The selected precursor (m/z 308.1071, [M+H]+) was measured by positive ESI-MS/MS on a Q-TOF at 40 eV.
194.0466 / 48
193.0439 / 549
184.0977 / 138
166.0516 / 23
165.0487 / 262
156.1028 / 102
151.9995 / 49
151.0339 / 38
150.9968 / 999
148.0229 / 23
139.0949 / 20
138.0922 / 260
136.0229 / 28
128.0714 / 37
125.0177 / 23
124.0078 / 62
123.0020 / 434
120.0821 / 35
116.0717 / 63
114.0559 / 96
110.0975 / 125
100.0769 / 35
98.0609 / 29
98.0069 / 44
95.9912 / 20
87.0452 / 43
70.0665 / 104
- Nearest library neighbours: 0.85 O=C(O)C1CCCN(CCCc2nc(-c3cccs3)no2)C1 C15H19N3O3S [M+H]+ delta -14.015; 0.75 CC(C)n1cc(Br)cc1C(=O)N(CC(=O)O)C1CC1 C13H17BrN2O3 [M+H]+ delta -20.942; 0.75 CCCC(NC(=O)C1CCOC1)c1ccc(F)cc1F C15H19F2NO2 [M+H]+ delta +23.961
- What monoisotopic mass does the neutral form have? 307.0991
- Proposed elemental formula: C14H17N3O3S
- What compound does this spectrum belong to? 1-{3-[3-(thiophen-2-yl)-1,2,4-oxadiazol-5-yl]propyl}pyrrolidine-2-carboxylic acid
- Structure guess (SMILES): O=C(O)C1CCCN1CCCc1nc(-c2cccs2)no1
